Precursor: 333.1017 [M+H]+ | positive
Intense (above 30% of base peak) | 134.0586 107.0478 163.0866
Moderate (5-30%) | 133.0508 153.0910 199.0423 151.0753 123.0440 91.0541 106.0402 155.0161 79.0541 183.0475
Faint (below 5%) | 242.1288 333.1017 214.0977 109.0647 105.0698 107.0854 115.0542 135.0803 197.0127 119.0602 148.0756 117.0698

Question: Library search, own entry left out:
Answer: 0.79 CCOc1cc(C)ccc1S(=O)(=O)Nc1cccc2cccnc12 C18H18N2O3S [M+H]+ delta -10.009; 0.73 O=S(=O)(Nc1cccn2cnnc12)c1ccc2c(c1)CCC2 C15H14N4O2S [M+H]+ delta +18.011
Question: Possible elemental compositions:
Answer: C15H16N4O3S (+0.3 ppm), C17H17ClF4 (-3.2 ppm), C10H11F3N8O2 (-3.9 ppm), C12H14F6N2O2 (-4.6 ppm); 40 CHNOPSFCl formulas within 5 ppm
Question: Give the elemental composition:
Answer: C15H16N4O3S
Question: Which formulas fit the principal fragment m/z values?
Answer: 199.0423 C9H11O3S+; 134.0586 C6H6N4+; 133.0508 C6H5N4+
Question: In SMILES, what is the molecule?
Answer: CCOc1ccc(S(=O)(=O)Nc2cnc3ccnn3c2)cc1C
Question: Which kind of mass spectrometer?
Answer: Orbitrap ID-X
Question: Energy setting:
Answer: 45% (normalized)
